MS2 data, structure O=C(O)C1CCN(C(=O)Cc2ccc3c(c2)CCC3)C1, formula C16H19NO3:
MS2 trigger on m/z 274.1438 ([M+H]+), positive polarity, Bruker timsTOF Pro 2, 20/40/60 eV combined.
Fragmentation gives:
91.0548|0.28 <C7H7+>
98.0605|0.22 <C5H8NO+>
115.0548|0.12 <C9H7+>
116.0688|0.71
128.0632|0.03 <C10H8+>
129.0704|0.08 <C10H9+>
131.0862|1.00 <C10H11+>
274.1441|0.82 <C16H20NO3+>
CCS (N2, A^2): 166.2
